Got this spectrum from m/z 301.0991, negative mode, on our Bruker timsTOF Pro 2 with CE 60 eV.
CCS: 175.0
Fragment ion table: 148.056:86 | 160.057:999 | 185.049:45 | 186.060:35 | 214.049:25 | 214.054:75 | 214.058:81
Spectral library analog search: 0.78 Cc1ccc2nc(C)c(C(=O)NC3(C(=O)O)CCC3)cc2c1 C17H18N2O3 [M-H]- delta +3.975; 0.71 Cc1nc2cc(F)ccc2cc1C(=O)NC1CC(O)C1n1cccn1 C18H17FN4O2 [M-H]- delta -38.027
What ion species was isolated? [M-H]-
Neutral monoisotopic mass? 302.1067
Provide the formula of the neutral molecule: C16H15FN2O3
Proposed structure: Cc1nc2cc(F)ccc2cc1C(=O)NC1(C(=O)O)CCC1
